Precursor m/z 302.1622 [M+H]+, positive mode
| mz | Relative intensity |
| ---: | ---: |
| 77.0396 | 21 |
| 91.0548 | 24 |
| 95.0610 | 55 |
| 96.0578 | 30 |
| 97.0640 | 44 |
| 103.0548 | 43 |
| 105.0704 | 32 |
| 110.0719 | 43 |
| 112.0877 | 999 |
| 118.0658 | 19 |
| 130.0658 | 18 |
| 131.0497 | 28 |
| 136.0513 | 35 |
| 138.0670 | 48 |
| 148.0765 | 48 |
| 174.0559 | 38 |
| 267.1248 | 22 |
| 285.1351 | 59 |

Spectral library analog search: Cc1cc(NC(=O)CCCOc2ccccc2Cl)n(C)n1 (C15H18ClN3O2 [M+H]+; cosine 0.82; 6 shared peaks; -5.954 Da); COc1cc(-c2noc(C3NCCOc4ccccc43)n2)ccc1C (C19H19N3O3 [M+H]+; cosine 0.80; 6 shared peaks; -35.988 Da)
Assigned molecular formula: C15H19N5O2
Product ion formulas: 285.1351 C15H17N4O2+; 112.0877 C5H10N3+; 95.0610 C5H7N2+
Deduced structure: Cc1cn(C)nc1NC(=O)NCCc1cccc(C(N)=O)c1
Which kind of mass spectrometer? Bruker timsTOF Pro 2
Collision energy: stepped 20/40/60 eV
CCS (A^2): 166.6
